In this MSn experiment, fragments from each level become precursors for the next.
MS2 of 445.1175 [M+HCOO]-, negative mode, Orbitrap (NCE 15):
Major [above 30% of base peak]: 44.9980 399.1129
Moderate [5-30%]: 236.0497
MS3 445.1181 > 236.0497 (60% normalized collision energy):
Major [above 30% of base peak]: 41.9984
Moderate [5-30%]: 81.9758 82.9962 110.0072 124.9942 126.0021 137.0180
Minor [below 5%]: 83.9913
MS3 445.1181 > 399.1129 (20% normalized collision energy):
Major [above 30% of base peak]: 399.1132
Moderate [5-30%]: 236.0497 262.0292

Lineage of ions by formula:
C20H21N4O6S- -(C10H11NO4)-> C10H10N3O2S-
C20H21N4O6S- -(CH2O2)-> C19H19N4O4S-
{"formula": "C19H20N4O4S", "smiles": "c1(=O)c2c(cnn1CC(=O)NCc1cccc(OC)c1)SCC(=O)N2C1CC1"}
